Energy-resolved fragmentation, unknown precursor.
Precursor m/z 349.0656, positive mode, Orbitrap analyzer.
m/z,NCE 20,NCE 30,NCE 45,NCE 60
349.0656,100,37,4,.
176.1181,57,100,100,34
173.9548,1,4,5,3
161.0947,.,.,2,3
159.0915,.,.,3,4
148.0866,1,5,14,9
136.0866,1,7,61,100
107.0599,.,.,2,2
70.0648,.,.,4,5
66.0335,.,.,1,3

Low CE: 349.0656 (C15H18BrN4O+) most intense. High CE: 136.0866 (C7H10N3+) most intense.
So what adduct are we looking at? [M+H]+. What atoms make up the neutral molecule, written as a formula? C15H17BrN4O. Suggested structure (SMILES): Cc1ncnc(N2CCC(Oc3ccncc3Br)C2)c1C.
